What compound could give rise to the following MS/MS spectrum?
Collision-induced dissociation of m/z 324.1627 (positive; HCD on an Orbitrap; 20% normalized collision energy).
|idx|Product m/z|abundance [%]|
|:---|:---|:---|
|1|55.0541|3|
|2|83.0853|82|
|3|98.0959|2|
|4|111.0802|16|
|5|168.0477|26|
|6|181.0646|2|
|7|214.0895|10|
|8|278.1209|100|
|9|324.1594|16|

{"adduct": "[M+H]+", "formula": "C17H25NO3S", "smiles": "O=C(Nc1sc(C(C)C)cc1C(=O)OCC)C1CCCCC1"}
